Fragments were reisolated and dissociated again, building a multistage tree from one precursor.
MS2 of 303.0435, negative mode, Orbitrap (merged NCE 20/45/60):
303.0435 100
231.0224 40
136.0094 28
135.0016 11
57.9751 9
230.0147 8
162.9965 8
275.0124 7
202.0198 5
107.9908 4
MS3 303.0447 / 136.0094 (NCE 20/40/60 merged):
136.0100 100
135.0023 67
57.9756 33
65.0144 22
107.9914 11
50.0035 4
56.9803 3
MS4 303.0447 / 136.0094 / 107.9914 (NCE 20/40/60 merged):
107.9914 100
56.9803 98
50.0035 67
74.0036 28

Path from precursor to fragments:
C14H11N2O4S-, minus C8H7O4 gives C6H4N2S-, minus CH2N gives C5H2NS-
1. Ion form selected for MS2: [M-H]-
2. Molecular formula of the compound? C14H12N2O4S
3. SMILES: O(CC)C(=O)c1sc(NC(=O)c2ccco2)c(C#N)c1C
